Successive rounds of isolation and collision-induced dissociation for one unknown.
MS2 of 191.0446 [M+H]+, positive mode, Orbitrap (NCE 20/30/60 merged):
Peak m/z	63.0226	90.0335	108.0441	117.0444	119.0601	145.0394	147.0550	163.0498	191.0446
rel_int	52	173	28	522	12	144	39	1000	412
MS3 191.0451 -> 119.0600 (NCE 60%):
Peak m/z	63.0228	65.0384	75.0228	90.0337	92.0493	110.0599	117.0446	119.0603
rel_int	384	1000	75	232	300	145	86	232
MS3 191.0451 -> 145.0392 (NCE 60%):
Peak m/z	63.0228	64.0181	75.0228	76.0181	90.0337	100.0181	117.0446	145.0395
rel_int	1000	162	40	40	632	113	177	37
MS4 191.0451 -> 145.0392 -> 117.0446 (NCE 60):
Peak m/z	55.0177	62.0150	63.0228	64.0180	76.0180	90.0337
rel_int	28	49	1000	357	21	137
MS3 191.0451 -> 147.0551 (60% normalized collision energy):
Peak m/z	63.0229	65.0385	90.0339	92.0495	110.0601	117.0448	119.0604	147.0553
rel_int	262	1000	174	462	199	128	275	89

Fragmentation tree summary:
C9H7N2O3+ -(C2O3)-> C7H7N2+
C9H7N2O3+ -(CH2O2)-> C8H5N2O+ -(CO)-> C7H5N2+
C9H7N2O3+ -(CO2)-> C8H7N2O+
1. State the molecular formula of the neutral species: C9H6N2O3
2. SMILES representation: [nH]1ccc2nc(C(=O)O)ccc2c1=O
